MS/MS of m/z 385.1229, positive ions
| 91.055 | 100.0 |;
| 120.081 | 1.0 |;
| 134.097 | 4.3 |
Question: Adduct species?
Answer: [M+H]+
Question: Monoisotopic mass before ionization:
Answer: 384.1144
Question: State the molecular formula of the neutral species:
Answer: C20H20N2O4S
Question: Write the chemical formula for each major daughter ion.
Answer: 134.097 C9H12N+, 91.055 C7H7+
Question: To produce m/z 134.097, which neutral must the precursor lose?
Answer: C11H9NO4S
Question: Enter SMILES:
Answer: O=c1ccc2cc(S(=O)(=O)N3CCN(Cc4ccccc4)CC3)ccc2o1
Question: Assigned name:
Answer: 6-[(4-benzylpiperazin-1-yl)sulfonyl]-2H-chromen-2-one
Question: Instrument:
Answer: Bruker timsTOF Pro 2
Question: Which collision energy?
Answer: 60 eV
Question: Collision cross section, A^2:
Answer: 193.1
